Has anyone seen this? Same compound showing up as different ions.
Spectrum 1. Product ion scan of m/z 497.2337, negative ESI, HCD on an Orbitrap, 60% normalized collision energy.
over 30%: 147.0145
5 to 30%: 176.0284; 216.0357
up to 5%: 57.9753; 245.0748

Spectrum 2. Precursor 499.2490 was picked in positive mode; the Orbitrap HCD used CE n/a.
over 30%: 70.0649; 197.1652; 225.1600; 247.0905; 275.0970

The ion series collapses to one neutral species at 498.2410 from 497.2337 as [M-H]-, 498.2417 from 499.2490 as [M+H]+.
1. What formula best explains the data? C25H34N6O3S
2. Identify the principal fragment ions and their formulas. from the [M-H]- precursor, 176.0284 C8H6N3S-
3. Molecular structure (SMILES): C1CCC(C(=O)Nc2snnc2-c2ccccc2)N1C(=O)C(NC(=O)C(C)NC)C1CCCCC1
